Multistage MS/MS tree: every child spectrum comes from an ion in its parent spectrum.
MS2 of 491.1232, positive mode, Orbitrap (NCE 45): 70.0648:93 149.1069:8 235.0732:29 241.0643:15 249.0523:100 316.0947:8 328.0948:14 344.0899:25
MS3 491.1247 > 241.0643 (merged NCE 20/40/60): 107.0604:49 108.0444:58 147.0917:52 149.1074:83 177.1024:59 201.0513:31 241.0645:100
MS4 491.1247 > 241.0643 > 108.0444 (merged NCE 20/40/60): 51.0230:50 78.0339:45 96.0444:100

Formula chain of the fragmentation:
C24H22F3N2O4S+ -(C14H9F3O)-> C10H13N2O3S+ -(C4H7NO2S)-> C6H6NO+
ADDUCT: [M+H]+
FORMULA: C24H21F3N2O4S
SMILES: O=C(Cn1cc(S(=O)(=O)N2CCCC2)ccc1=O)c1ccc(-c2cccc(C(F)(F)F)c2)cc1
NAME: TBOPP
